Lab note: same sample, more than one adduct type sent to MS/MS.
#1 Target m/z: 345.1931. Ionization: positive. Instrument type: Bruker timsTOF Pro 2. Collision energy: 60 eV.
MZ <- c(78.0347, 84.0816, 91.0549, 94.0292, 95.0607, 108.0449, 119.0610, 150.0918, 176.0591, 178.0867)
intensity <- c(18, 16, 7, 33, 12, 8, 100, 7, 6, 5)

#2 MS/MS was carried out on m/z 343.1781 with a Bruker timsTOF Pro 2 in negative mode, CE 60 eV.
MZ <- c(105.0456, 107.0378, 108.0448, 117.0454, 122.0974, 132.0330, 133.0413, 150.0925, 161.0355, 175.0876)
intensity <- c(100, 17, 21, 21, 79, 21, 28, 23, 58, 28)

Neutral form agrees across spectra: 344.1858 from 345.1931 as [M+H]+, 344.1854 from 343.1781 as [M-H]-.
{"formula": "C18H24N4O3", "fragments": "from the [M-H]- precursor, 175.0876 C10H11N2O-, 161.0355 C8H5N2O2-, 133.0413 C7H5N2O-, 122.0974 C8H12N-, 105.0456 C6H5N2-", "smiles": "COC1CC(c2ncc[nH]2)N(C(=O)c2cc(O)nc(CC(C)C)c2)C1"}
